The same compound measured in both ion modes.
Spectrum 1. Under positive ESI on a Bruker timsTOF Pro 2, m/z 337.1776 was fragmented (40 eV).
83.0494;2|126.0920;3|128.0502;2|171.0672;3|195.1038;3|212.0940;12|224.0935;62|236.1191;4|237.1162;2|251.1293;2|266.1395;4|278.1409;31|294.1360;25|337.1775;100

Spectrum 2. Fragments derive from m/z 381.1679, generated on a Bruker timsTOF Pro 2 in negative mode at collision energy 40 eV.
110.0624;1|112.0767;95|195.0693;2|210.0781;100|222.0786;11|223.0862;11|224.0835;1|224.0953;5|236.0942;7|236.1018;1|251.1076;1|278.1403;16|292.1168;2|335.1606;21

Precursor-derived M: 336.1703 from 337.1776 as [M+H]+; 336.1697 from 381.1679 as [M+HCOO]-.
Molecular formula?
C18H20N6O
Fragment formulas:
from the [M+H]+ precursor, 294.1360 C16H16N5O+; 278.1409 C16H16N5+; 266.1395 C15H16N5+; 224.0935 C12H10N5+; 212.0940 C11H10N5+
2D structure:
CNC(=O)C1(C)CCN(c2cc(-c3ccccc3)nc3ncnn23)C1
